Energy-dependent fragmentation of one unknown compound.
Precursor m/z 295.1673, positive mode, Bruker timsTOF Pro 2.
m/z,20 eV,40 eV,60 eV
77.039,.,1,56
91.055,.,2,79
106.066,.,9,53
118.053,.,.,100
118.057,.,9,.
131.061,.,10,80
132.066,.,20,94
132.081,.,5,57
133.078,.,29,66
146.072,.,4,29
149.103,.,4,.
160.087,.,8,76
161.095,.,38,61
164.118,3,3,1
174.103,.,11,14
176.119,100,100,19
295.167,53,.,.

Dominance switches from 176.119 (C10H14N3+) to 118.053 (C7H6N2+) across the collision energy range.
- What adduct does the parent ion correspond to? [M+H]+
- Which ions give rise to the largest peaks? 176.119 C10H14N3+; 174.103 C10H12N3+; 161.095 C9H11N3+; 160.087 C9H10N3+; 146.072 C8H8N3+; 133.078 C8H9N2+; 132.081 C9H10N+; 131.061 C8H7N2+
- Based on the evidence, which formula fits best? C16H18N6
- Structure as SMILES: CN(C)c1ccc(C2CCCN2c2ncccc2C#N)nn1
